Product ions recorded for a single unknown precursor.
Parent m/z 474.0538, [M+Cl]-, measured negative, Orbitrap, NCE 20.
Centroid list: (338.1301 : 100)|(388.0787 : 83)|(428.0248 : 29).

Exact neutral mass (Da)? 439.0836. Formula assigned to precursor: C19H19ClF2N3O3S2-. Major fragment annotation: 388.0787 C18H18N3O3S2-. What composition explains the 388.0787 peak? C18H18N3O3S2-. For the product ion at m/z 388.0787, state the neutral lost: CHClF2. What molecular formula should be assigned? C19H19F2N3O3S2. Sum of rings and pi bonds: 11. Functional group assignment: amide; sulfone; benzene ring; thiophene; pyrazole. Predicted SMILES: Cc1nn(CCNC(=O)c2ccccc2S(=O)(=O)C(F)F)c(C)c1-c1ccsc1.
